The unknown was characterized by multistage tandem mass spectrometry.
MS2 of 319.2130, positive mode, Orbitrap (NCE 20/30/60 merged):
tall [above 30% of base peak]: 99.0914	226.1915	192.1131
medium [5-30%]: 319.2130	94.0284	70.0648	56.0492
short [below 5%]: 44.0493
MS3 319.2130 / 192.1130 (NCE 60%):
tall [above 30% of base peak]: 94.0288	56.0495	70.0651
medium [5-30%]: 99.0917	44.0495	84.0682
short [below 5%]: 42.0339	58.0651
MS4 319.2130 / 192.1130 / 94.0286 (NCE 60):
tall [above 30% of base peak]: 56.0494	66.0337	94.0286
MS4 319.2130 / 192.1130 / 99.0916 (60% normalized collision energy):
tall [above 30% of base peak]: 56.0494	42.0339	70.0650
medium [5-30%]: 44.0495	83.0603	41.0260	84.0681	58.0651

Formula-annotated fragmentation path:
C17H27N4O2+, minus C7H13NO gives C10H14N3O+, minus C5H10N2 gives C5H4NO+
C17H27N4O2+, minus C7H13NO gives C10H14N3O+, minus C5H3NO gives C5H11N2+
{"adduct": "[M+H]+", "formula": "C17H26N4O2", "smiles": "C1CCCN(C(=O)CN2CCN(C(=O)c3ccc[nH]3)CC2)C1C"}
